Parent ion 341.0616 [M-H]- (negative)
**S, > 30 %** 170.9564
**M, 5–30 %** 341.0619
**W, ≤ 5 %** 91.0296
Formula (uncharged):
C13H19BrN4O2
Which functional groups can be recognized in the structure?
tertiary amine, urea, pyridine, morpholine, aryl bromide
What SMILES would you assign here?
C1COCCN1CC(C)NC(=O)Nc1ccncc1Br
Name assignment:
1-(3-bromopyridin-4-yl)-3-[1-(morpholin-4-yl)propan-2-yl]urea
Instrument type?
Bruker timsTOF Pro 2
Which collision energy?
20 eV
Collision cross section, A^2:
173.3
